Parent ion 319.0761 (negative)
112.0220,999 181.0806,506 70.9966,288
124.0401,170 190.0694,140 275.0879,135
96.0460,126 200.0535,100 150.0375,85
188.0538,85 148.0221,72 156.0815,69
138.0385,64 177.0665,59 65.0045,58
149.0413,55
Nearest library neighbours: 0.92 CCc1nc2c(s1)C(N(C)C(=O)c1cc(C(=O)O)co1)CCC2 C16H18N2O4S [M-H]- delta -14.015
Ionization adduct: [M-H]-
Which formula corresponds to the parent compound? C15H16N2O4S
In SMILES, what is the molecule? Cc1nc2c(s1)C(N(C)C(=O)c1cc(C(=O)O)co1)CCC2
Instrument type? Bruker timsTOF Pro 2
Collision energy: 40 eV
CCS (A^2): 187.9
